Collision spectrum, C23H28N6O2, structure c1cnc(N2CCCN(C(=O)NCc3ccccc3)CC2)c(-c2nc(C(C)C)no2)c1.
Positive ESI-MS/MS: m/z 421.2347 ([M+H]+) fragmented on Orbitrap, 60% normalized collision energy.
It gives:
High [> 30 %]: 147.055 159.055 161.071
Mid [5–30 %]: 149.071 175.087 187.087 189.077 272.115
